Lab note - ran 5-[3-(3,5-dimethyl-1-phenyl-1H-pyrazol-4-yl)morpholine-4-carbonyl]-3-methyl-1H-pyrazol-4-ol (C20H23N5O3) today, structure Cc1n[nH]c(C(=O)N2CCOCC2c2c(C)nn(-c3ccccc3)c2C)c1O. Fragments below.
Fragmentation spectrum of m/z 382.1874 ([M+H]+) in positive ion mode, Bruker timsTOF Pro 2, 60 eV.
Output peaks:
125.035	100	C5H5N2O2+
124.051	14	C5H6N3O+
215.119	14	C13H15N2O+
118.065	12
173.108	11	C11H13N2+
185.108	7	C12H13N2+
86.060	6	C4H8NO+
77.039	5	C6H5+
144.081	4
130.065	4
117.057	4
131.073	3
258.160	3	C15H20N3O+
171.092	2	C11H11N2+
168.079	2	C7H10N3O2+
132.080	2
Ion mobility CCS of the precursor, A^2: 195.3
